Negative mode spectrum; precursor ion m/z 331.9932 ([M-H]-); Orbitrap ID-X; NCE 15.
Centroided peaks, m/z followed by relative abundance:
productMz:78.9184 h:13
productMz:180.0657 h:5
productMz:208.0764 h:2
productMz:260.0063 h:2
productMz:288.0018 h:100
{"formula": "C15H12BrNO3", "precursor_ion": "C15H11BrNO3-", "fragments": "288.0018 C14H11BrNO-; 78.9184 Br-", "neutral_losses": "CO2 (carbon dioxide) to 288.0018", "diagnostic_ions": "78.9184 = bromide", "class": "Benzophenones", "groups": "carboxylic acid, ketone, aniline nitrogen, benzene ring, aryl bromide", "smiles": "c1(CC(=O)O)cccc(C(=O)c2ccc(Br)cc2)c1N", "name": "Bromfenac"}
